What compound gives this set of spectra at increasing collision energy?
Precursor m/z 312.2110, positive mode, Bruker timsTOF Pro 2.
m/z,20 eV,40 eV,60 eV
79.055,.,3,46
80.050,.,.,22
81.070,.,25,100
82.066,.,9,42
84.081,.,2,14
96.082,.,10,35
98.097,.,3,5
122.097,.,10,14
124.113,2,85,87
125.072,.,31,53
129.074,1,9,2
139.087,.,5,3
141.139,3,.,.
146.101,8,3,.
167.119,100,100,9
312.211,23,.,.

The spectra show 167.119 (C9H15N2O+) as the strongest signal at low energy, with 81.070 (C6H9+) taking its place at high energy.
- Precursor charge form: [M+H]+
- Assigned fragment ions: 167.119 C9H15N2O+; 125.072 C6H9N2O+; 124.113 C8H14N+; 122.097 C8H12N+; 96.082 C6H10N+; 84.081 C5H10N+; 82.066 C5H8N+; 81.070 C6H9+
- Chemical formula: C16H29N3OS
- Output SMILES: C=CCN1CCC(NC(=O)NC2CCCCC2SC)CC1
